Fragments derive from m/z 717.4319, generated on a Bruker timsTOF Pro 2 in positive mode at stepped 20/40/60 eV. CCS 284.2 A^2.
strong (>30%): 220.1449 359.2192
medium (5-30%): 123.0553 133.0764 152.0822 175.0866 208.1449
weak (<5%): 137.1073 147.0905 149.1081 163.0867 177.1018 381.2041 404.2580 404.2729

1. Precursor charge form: [2M+H]+
2. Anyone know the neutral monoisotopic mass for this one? 358.2117
3. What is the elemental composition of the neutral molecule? C18H26N6O2
4. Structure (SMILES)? CCN1C(=O)CCC(CNC(=O)c2cc(C)n(C)n2)C1c1cnn(C)c1
